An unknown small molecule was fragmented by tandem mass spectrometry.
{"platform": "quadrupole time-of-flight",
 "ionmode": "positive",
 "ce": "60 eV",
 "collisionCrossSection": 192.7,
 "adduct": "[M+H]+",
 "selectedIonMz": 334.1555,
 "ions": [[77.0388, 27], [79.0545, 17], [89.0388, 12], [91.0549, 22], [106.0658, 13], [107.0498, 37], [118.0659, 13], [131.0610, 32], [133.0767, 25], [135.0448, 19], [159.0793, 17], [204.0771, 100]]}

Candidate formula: C20H19N3O2. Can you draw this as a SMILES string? c1(C(=O)OC2(Cc3ccccc3)CC2)ccc(-n2cncn2)c(C)c1.
